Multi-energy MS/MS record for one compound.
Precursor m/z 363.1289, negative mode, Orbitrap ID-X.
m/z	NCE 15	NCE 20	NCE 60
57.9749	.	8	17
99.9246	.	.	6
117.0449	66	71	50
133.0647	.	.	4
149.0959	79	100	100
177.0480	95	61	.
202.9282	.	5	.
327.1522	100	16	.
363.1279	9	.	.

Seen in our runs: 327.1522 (C19H23N2OS-) tops the low-energy scan, 149.0959 (C10H13O-) tops the high-energy scan.
Question: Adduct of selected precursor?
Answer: [M+Cl]-
Question: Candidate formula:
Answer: C19H24N2OS
Question: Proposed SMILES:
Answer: CC(C)(C)c1ccc(OCCNC(=S)Nc2ccccc2)cc1
